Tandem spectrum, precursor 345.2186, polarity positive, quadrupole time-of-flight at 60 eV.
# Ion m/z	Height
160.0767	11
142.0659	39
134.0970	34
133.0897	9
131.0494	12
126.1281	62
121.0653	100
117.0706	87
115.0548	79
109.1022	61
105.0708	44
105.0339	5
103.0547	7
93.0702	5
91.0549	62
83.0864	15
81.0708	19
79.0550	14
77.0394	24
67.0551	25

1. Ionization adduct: [M+H]+
2. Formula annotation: C20H28N2O3
3. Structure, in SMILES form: COC(=O)C(C)(CNC(=O)NC1CC12CCCCC2)c1ccccc1
